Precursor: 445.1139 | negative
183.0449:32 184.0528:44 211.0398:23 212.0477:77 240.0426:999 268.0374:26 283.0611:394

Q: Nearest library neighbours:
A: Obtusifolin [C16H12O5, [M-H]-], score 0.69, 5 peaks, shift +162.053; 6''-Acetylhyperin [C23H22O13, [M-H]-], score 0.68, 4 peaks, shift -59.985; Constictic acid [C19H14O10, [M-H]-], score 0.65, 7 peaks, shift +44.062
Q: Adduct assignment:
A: [M-H]-
Q: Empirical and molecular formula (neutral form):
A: C22H22O10
Q: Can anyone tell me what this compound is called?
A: Rheochrysin
Q: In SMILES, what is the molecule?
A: COc1cc(OC2OC(CO)C(O)C(O)C2O)c2c(c1)C(=O)c1cc(C)cc(O)c1C2=O
Q: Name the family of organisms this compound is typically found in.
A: Polygonaceae
Q: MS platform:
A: Orbitrap ID-X, MSn scans merged into one pseudo-MS2
Q: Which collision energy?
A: merged NCE 20/30/40/60
